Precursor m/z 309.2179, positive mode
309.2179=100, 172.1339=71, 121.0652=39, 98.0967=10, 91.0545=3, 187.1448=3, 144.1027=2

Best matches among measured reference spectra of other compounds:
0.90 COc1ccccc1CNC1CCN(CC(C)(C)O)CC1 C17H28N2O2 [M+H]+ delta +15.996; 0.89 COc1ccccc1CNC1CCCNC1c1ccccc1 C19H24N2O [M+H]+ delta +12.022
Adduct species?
[M+H]+
Neutral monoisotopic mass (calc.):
308.2100
Which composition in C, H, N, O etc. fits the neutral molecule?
C17H28N2O3
Deduced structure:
C(C(O)COC)N1CCC(NCc2ccccc2OC)CC1
Which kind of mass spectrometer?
Bruker timsTOF Pro 2
CE:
20 eV
CCS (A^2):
172.3
